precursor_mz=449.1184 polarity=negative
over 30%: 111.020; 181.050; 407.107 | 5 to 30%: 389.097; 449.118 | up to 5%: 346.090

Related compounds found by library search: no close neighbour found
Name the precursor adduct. [M-H]-
Composition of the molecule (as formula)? C20H22N2O10
What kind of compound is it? Pyrimidine nucleosides
State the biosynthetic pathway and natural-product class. Carbohydrates / Nucleosides
Which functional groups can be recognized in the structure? ester, phenol, alcohol, methoxy, benzene ring, pyrimidine
What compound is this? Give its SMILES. O1C(CO)C(OC(=O)c2c(C)cc(O)cc2OC)C(OC(C)=O)C1n1ccc(=O)[nH]c1=O
Can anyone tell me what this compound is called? kipukasin B
From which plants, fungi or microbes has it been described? Aspergillus versicolor
Which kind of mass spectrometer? Orbitrap ID-X
Energy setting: NCE 15
